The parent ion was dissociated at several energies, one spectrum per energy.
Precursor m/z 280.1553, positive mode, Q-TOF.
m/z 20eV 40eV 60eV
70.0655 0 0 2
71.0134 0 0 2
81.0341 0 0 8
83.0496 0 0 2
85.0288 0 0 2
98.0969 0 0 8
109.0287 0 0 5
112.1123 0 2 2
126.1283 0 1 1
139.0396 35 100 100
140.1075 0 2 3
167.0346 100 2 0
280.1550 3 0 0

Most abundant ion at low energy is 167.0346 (C8H7O4+); at high energy it is 139.0396 (C7H7O3+).
Precursor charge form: [M+H]+
For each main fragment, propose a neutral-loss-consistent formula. 167.0346 C8H7O4+, 139.0396 C7H7O3+
Chemical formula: C15H21NO4
Top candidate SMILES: Cc1cc(=O)c(OCC(=O)N2CC(C)CC(C)C2)co1
